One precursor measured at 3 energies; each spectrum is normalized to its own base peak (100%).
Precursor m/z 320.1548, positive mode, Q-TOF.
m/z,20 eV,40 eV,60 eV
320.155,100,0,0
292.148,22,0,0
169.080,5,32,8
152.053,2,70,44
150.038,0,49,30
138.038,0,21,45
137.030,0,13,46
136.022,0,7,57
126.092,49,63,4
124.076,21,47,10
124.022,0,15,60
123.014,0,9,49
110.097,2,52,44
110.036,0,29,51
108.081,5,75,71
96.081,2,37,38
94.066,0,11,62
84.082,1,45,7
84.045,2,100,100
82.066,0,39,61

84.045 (C4H6NO+) becomes the base peak at high energy, while 320.155 (C15H22N5OS+) holds that role at low energy.
Question: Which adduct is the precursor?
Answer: [M+H]+
Question: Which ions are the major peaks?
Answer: 169.080 C8H13N2S+; 152.053 C8H10NS+; 150.038 C8H8NS+; 138.038 C7H8NS+; 137.030 C7H7NS+; 136.022 C7H6NS+; 124.022 C6H6NS+; 123.014 C6H5NS+
Question: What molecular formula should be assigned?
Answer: C15H21N5OS
Question: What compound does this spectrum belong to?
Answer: 1-[5-methyl-1-(propan-2-yl)-1H-1,2,3-triazole-4-carbonyl]-4-(1,3-thiazol-2-yl)piperidine
Question: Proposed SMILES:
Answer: Cc1c(C(=O)N2CCC(c3nccs3)CC2)nnn1C(C)C
